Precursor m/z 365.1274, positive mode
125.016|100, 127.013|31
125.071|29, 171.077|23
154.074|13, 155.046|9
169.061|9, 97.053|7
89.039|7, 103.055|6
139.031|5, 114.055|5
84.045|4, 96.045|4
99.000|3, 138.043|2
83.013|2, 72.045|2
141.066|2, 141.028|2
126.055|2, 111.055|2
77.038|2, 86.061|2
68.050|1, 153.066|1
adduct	[M+H]+
neutral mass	364.1190
candidate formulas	C15H22ClFN2O5 (0.0 ppm), C18H21ClN2O4 (+3.1 ppm), C10H25ClN4O6S (+4.9 ppm), C19H24O3S2 (+9.4 ppm), C16H20ClF3N2O2 (+9.8 ppm); 113 CHNOPSFCl formulas within 10 ppm
formula	C18H21ClN2O4
smiles	CC(C)C(C(=O)OCc1cc(=O)n(C)c(=O)n1C)c1ccc(Cl)cc1
instrument	Bruker timsTOF Pro 2
collision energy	60 eV
ccs	179.8
